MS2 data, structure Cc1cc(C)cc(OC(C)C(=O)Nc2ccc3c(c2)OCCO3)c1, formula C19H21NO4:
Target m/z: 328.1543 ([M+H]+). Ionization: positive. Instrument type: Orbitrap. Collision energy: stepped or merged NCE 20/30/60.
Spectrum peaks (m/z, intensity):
productMz: [105.070, 122.060, 149.096, 152.071, 163.075, 178.086, 206.081, 328.154]
relInt: [25, 16, 100, 45, 12, 39, 60, 19]
